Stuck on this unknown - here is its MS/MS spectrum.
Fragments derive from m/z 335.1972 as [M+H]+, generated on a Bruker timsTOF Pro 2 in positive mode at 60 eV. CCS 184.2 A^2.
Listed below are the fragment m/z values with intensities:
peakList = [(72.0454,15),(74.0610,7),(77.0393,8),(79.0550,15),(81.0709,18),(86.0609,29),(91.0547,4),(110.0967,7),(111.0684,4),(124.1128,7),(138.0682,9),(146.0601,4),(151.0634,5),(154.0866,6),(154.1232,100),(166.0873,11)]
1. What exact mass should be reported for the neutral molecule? 334.1893
2. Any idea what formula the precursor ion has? C18H27N2O4+
3. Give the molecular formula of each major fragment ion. 166.0873 C9H12NO2+, 154.1232 C9H16NO+, 138.0682 C8H10O2+, 86.0609 C4H8NO+, 81.0709 C6H9+, 79.0550 C6H7+, 77.0393 C6H5+, 72.0454 C3H6NO+
4. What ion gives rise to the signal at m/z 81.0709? C6H9+
5. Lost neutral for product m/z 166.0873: C9H15NO2
6. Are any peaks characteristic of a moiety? 77.0393 = phenyl
7. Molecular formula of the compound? C18H26N2O4
8. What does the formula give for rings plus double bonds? 7
9. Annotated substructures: amide; methoxy; tertiary amine; benzene ring; morpholine
10. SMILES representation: COc1cc(NC(=O)CN2CCOC3CCCCC32)cc(OC)c1
